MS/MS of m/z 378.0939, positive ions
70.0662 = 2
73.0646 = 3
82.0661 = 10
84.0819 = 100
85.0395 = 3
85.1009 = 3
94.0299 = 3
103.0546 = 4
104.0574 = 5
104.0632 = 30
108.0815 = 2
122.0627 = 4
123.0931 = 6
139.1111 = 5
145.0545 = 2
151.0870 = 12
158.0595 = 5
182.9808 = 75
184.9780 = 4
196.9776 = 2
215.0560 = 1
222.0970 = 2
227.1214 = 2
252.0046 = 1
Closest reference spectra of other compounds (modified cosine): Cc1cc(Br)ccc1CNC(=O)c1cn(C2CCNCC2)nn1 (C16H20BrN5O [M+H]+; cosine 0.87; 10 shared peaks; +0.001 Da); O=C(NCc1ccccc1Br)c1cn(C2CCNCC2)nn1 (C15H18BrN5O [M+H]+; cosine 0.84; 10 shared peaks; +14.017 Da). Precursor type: [M+H]+. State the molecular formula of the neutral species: C16H20BrN5O. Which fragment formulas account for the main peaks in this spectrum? 182.9808 C8H8Br+; 104.0632 C8H8+; 84.0819 C5H10N+. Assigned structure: CC(NC(=O)c1cn(C2CCNCC2)nn1)c1ccccc1Br. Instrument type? Bruker timsTOF Pro 2. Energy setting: 40 eV. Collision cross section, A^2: 193.7.
